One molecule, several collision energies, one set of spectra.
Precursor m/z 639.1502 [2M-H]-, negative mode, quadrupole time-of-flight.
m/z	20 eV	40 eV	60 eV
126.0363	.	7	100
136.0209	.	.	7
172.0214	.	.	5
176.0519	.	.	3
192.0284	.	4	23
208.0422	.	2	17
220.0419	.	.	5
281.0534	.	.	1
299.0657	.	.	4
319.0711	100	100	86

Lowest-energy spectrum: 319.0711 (C13H11F4N2O3-) on top. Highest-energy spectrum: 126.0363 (C6H5FNO-) on top.
Question: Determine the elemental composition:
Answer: C13H12F4N2O3
Question: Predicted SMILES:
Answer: O=C(Nc1cc(F)ccc1O)C1CC(=O)N(CC(F)(F)F)C1
